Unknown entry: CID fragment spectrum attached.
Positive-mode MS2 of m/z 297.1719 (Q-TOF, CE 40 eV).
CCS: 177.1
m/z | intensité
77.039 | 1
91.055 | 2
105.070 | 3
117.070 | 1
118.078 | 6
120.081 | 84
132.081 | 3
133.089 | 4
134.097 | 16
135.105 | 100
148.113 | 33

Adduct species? [M+H]+. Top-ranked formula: C17H20N4O. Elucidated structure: Cc1ccc(C)c(N(C)Cc2cc(-c3cnn(C)c3)no2)c1.
